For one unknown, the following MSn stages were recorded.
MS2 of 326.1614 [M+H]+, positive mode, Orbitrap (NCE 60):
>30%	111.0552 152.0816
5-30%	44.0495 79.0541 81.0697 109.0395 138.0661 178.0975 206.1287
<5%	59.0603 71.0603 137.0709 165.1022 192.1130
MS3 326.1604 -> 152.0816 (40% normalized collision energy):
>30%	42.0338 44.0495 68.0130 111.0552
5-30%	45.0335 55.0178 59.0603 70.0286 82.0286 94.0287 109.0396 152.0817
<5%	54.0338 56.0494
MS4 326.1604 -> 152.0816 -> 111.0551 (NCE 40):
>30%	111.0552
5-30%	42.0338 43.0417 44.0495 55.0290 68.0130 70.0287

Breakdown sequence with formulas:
C17H20N5O2+ -(C10H10N2O)-> C7H10N3O+ -(C2H3N)-> C5H7N2O+
1. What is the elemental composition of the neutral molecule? C17H19N5O2
2. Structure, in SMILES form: COc1cc(N2CCCC(COc3cc(C#N)ccn3)C2)ncn1
3. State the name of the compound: 2-{[1-(6-methoxypyrimidin-4-yl)piperidin-3-yl]methoxy}pyridine-4-carbonitrile
